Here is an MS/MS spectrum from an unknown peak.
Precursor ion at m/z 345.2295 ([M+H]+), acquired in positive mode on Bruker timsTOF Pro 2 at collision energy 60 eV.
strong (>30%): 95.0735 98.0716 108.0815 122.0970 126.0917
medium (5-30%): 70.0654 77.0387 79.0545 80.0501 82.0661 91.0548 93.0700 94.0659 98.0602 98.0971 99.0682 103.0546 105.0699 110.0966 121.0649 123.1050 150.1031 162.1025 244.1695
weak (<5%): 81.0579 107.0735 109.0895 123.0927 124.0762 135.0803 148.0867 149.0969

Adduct [M+H]+ -> M = 345.2295 - 1.0073 = 344.2222 Da
There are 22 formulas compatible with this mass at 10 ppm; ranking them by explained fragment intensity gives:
C19H28N4O2 +2.9 ppm, 100%
C12H25FN10O +7.4 ppm, 100%
C14H26F2N8 -7.6 ppm, 98%
C12H28N10S +0.9 ppm, 96%
Tied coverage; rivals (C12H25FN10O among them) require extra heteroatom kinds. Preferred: C19H28N4O2, +2.9 ppm, RDBE 8.
Working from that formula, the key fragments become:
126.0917 C7H12NO+, loss of C12H17N3O
122.0970 C8H12N+, loss of C11H17N3O2
108.0815 C7H10N+, loss of C12H19N3O2
98.0716 C4H8N3+, loss of C15H21NO2
95.0735 C6H9N+, loss of C13H20N3O2
Likely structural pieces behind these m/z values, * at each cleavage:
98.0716 *Cc1nncn1C
Final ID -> CCc1cccc(OCCN2CCCC(O)(Cc3nncn3C)C2)c1 | C19H28N4O2
Spatial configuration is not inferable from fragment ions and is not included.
